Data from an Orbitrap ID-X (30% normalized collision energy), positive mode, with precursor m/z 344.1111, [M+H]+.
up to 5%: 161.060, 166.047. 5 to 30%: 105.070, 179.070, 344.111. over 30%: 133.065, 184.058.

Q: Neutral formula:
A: C16H16F3NO4
Q: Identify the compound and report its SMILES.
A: O=C(C1COc2ccccc2C1)N1CCC(C(=O)O)(C(F)(F)F)C1
